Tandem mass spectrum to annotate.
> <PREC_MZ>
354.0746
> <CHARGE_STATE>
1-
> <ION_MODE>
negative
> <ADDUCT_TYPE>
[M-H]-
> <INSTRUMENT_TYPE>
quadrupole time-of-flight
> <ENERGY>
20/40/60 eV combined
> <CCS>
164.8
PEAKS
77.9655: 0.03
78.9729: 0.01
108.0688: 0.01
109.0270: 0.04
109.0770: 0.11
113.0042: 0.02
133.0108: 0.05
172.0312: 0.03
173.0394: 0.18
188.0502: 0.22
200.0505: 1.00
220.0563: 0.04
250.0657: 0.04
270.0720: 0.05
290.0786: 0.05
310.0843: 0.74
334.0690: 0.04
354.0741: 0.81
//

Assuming [M-H]-, subtracting the adduct gives 354.0746 + 1.0073 = 355.0819 Da for the neutral.
108 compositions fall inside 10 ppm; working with C12H16F3N3O4S (+1.4 ppm; RDBE 5).
Peak-by-peak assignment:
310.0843 C11H15F3N3O2S-, loss of carbon dioxide (CO2)
270.0720 C11H13FN3O2S-, loss of CH2F2O2
200.0505 C7H10N3O2S-, loss of C5H5F3O2
188.0502 C6H10N3O2S-, loss of C6H5F3O2
173.0394 C6H9N2O2S-, loss of C6H6F3NO2
133.0108 C5H3F2O2-, loss of C7H12FN3O2S
109.0770 C6H9N2-, loss of C6H6F3NO4S
Match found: C12H16F3N3O4S / Cc1nn(C)c(C)c1S(=O)(=O)N1CC(C(=O)O)C(C(F)(F)F)C1
